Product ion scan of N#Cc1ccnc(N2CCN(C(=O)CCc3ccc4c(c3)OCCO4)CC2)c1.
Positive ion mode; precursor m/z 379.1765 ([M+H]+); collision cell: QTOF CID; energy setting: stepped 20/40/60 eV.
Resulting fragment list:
Small peaks [up to 5%]: 172.088; 163.076; 121.065; 119.061; 105.034; 103.030; 91.055; 77.040
Mid-size peaks [5 to 30%]: 191.071; 123.045
Big peaks [over 30%]: 379.177; 189.114; 149.060; 146.072
Ion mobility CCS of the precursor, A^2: 184.9
